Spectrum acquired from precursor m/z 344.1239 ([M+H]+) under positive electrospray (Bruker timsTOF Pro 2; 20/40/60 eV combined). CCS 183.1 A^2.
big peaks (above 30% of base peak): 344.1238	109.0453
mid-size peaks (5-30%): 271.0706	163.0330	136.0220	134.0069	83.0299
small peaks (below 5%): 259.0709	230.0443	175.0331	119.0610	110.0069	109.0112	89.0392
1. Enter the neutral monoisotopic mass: 343.1155
2. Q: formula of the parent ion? C18H19FN3OS+
3. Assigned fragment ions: 109.0453 C7H6F+
4. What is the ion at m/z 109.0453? C7H6F+
5. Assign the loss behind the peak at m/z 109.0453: C11H13N3OS
6. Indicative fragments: 109.0453 = fluorobenzyl
7. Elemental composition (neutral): C18H18FN3OS
8. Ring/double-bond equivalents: 11
9. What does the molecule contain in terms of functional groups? amide, benzene ring, thiophene, pyrazole, aryl fluoride
10. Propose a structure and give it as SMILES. CCN(Cc1cccc(F)c1)C(=O)Cn1ccc(-c2ccsc2)n1
